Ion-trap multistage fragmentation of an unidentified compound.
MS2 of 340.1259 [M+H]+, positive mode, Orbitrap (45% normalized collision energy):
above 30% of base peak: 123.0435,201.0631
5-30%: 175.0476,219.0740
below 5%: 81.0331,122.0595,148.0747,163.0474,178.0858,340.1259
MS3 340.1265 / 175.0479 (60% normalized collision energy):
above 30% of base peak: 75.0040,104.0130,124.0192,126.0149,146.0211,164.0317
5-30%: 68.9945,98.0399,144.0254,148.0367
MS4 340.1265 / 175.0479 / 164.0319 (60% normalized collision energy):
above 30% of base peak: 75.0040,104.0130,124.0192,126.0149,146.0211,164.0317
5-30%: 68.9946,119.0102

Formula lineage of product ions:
C16H17F3N3O2+, minus C9H11NO2 gives C7H6F3N2+
Question: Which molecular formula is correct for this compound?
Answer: C16H16F3N3O2
Question: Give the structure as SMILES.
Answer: Cc1cc(C(=O)NC2CN(c3cc(C(F)(F)F)ccn3)C2)c(C)o1
